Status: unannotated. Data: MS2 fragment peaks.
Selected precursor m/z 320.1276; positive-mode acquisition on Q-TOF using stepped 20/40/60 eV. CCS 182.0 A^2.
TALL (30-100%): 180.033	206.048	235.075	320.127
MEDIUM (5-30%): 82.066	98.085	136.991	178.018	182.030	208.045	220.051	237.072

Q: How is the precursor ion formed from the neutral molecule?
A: [M+H]+
Q: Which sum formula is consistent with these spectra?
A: C15H18ClN5O
Q: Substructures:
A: amide; tertiary amine; aniline nitrogen; nitrile; pyridine; piperazine; aryl chloride
Q: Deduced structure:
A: C=CCNC(=O)CN1CCN(c2ncc(C#N)cc2Cl)CC1
